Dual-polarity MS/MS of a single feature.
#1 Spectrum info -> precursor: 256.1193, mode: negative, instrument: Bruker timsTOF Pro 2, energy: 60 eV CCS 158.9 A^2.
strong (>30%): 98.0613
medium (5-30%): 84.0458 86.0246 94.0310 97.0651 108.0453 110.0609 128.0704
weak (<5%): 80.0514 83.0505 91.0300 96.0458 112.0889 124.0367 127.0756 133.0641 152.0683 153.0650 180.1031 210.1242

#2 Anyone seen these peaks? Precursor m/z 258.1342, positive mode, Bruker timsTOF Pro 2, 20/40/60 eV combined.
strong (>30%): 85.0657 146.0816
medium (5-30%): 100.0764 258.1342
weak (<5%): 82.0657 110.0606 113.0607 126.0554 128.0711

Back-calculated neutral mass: 257.1266 from 256.1193 as [M-H]-; 257.1269 from 258.1342 as [M+H]+.
Q: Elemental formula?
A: C12H19NO5
Q: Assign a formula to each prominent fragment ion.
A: from the [M+H]+ precursor, 146.0816 C6H12NO3+; 128.0711 C6H10NO2+; 100.0764 C5H10NO+; 85.0657 C5H9O+
Q: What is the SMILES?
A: CC1(C(=O)N2CCCC(O)(C(=O)O)C2)CCCO1
